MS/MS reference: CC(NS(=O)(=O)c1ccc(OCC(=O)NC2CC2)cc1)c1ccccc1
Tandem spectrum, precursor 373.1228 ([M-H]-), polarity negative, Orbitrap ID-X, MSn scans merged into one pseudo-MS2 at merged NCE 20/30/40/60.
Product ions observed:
major: m/z 63.9620 [O2S-] / 92.0265 [C6H4O-] / 93.0342 [C6H5O-] / 108.0212 / 118.0657 [C8H8N-] / 155.9879 [C6H4O3S-] / 196.0757 / 276.0685 [C14H14NO3S-] / 373.1205 [C19H21N2O4S-]
moderate: m/z 65.0394 [C5H5-] / 77.9650 [NO2S-] / 79.9567 [O3S-] / 107.0373 / 170.9989 [C6H5NO3S-] / 182.0269 [C8H8NO2S-] / 254.0476 [C11H12NO4S-] / 260.0372 [C13H10NO3S-] / 275.0605 [C14H13NO3S-] / 315.1156 [C17H19N2O2S-]
minor: m/z 40.0190 [C2H2N-]
